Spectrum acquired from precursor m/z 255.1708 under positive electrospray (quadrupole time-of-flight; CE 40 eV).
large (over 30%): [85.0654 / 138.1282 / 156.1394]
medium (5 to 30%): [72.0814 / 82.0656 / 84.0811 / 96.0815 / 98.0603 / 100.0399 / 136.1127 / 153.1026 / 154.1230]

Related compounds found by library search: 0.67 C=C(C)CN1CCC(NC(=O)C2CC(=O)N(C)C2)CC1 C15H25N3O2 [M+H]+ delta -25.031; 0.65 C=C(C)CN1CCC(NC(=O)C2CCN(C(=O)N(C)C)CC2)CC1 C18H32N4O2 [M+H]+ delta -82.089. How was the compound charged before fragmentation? [M+H]+. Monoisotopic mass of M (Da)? 254.1630. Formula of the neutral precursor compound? C13H22N2O3. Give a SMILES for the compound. CNC(=O)CC(=O)N1CC(C)(C)OC2CCCC21.
